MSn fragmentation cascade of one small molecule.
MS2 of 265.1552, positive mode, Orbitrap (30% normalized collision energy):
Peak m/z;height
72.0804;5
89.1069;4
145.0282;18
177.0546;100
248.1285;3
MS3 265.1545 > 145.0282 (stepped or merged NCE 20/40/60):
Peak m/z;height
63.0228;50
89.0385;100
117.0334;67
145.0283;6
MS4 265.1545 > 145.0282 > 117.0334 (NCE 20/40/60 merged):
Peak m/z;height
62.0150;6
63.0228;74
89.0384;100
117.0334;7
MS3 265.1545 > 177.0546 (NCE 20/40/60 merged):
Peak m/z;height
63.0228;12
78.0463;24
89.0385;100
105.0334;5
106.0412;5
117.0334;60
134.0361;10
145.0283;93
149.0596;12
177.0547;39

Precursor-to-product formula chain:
C14H21N2O3+ -(C5H16N2O)-> C9H5O2+ -(CO)-> C8H5O+
C14H21N2O3+ -(C4H12N2)-> C10H9O3+
ADDUCT: [M+H]+
FORMULA: C14H20N2O3
CLASS: Phenylpropanoids and polyketides / Cinnamic acids and derivatives
SMILES: COc1cc(C=CC(=O)NCCCCN)ccc1O
NAME: Feruloylputrescine
